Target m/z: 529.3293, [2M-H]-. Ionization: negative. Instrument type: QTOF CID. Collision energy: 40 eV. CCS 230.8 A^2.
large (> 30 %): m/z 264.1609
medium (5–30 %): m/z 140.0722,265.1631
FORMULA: C15H23NO3
PRECURSOR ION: C30H45N2O6-
FRAGMENTS: 264.1609 C15H22NO3-; 140.0722 C7H10NO2-
SMILES: C1CCCC(C(=O)N2C3CCC2C(C(=O)O)C3)CC1
